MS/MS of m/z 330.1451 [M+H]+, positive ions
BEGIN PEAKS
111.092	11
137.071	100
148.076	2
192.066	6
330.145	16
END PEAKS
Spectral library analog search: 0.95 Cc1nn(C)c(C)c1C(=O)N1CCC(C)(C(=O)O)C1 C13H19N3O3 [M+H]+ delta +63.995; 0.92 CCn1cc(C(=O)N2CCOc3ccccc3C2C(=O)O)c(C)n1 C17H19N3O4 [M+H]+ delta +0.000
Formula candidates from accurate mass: C17H19N3O4 (+0.8 ppm), C15H21F2N3OS (+1.5 ppm), C9H23N5O6S (+2.8 ppm), C13H23F3NO3P (+3.2 ppm); 24 CHNOPSFCl formulas within 5 ppm
Formula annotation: C17H19N3O4
Assigned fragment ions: 192.066 C10H10NO3+; 137.071 C7H9N2O+; 111.092 C6H11N2+
Enter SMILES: Cc1nn(C)c(C)c1C(=O)N1CCOc2ccccc2C1C(=O)O
Instrument: Orbitrap ID-X
Which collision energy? NCE 20%
